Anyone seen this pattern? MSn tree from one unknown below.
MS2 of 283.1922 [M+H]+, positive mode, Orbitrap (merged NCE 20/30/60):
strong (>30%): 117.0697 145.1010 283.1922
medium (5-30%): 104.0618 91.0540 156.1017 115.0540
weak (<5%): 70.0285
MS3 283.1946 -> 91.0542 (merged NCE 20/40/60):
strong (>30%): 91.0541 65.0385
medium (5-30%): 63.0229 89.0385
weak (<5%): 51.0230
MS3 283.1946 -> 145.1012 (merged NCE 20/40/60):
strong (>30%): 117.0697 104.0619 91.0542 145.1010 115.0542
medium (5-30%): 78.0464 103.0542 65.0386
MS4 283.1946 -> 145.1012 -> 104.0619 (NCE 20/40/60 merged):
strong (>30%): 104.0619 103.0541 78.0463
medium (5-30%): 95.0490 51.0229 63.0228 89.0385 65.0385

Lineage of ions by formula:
C17H23N4+ -(C10H16N4)-> C7H7+
C17H23N4+ -(C6H10N4)-> C11H13+ -(C3H5)-> C8H8+
- Which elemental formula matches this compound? C17H22N4
- Proposed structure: c1nc2n(n1)CC(NCc1ccc(C3CCC3)cc1)CC2
